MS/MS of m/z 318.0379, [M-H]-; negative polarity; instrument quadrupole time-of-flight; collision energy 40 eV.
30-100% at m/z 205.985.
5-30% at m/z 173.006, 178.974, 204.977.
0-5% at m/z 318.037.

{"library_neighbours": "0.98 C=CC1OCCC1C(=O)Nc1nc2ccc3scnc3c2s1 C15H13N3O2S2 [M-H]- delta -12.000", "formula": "C14H13N3O2S2", "rdbe": "10", "smiles": "O=C(CC1CCCO1)Nc1nc2ccc3scnc3c2s1"}
